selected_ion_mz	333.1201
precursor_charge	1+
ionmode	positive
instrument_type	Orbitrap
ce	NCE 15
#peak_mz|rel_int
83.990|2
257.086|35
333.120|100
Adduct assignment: [M+H]+
What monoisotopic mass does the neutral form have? 332.1129
Candidate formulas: C8H22ClN6O4P (-0.1 ppm), C16H20N4S2 (-0.3 ppm), C18H15F3N2O (-2.5 ppm), C10H17ClF4N6 (-3.3 ppm); 35 CHNOPSFCl formulas within 5 ppm
Which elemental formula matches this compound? C16H20N4S2
Best-matching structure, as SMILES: CCCSCc1nnc2sc(Cc3ccc(C)c(C)c3)nn12
